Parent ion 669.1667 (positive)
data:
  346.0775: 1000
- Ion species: [2M+Na]+
- Monoisotopic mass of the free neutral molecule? 323.0882
- Assigned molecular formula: C15H12F3N3O2
- What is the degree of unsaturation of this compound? 10
- Which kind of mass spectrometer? Bruker timsTOF Pro 2
- CE: stepped 20/40/60 eV
- CCS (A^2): 238.2
